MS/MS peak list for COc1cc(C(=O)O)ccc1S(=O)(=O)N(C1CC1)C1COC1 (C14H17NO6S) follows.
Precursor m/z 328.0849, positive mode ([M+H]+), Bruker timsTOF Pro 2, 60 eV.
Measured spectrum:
mz         norm. int. Ion
--------------------------------
77.038     29         C6H5+
80.049     26         C5H6N+
82.065     90         C5H8N+
85.011     299
94.995     175
97.011     133
107.013    43         C6H3O2+
108.021    256        C6H4O2+
113.006    1000
119.013    41         C7H3O2+
122.990    175        C6H3OS+
141.001    279        C6H5O2S+
150.985    20         C7H3O2S+
168.996    48         C7H5O3S+
180.996    279        C8H5O3S+
